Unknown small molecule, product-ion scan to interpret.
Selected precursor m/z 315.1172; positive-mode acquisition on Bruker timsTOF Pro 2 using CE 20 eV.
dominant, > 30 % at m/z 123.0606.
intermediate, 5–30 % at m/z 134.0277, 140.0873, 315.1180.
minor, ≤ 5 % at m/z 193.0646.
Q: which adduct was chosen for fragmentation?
[M+H]+
Looking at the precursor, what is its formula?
C14H20FN2O3S+
Fragment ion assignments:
140.0873 C8H11FN+; 134.0277 C4H8NO2S+; 123.0606 C8H8F+
Single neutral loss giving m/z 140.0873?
C6H9NO3S
What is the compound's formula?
C14H19FN2O3S
Molecular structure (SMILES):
C(CN1CCCS1(=O)=O)C(=O)NCc1ccc(C)c(F)c1
